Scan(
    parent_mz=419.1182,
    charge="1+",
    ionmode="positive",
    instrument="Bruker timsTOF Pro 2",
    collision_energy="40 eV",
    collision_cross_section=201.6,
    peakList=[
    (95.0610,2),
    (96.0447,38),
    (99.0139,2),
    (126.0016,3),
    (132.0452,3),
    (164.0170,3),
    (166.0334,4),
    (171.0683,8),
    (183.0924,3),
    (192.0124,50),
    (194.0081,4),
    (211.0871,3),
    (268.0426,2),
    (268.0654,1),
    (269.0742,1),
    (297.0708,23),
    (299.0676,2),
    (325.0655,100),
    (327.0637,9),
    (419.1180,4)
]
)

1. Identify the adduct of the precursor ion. [M+H]+
2. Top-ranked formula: C22H18N4O3S
3. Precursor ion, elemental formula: C22H19N4O3S+
4. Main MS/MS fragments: 325.0655 C17H13N2O3S+; 297.0708 C16H13N2O2S+; 192.0124 C9H6NO2S+; 183.0924 C12H11N2+; 166.0334 C8H8NOS+; 132.0452 C8H6NO+; 96.0447 C5H6NO+
5. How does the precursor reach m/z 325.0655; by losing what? C5H6N2
6. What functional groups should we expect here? amide, benzene ring, pyridine, furan, thiazole
7. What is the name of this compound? 5-(2-methyl-1,3-thiazol-4-yl)-N-({4-[(pyridin-4-yl)carbamoyl]phenyl}methyl)furan-3-carboxamide
8. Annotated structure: Cc1nc(-c2cc(C(=O)NCc3ccc(C(=O)Nc4ccncc4)cc3)co2)cs1
